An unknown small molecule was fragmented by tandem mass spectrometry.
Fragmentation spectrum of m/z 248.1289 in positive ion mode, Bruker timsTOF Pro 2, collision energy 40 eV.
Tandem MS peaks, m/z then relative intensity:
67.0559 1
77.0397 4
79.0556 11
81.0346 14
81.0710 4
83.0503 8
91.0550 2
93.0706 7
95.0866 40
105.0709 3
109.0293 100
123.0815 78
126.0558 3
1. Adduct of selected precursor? [M+H-NH3]+
2. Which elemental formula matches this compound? C14H20N2O3
3. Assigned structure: C(N)(=O)CC1(NC(=O)c2coc(C)c2)CCCCC1
